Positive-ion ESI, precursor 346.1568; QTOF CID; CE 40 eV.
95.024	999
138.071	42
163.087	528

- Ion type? [M+H]+
- Theoretical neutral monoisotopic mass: 345.1489
- Molecular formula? C18H20FN3O3
- Which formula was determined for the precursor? C18H21FN3O3+
- Assigned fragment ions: 163.087 C9H11N2O+, 138.071 C8H9FN+, 95.024 C4H3N2O+
- Groups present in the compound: carboxylic acid, amide, benzene ring, pyrazole, aryl fluoride
- Name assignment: 2-[(1-cyclopentyl-1H-pyrazol-3-yl)formamido]-3-(4-fluorophenyl)propanoic acid
- Structure, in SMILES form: O=C(NC(Cc1ccc(F)cc1)C(=O)O)c1ccn(C2CCCC2)n1
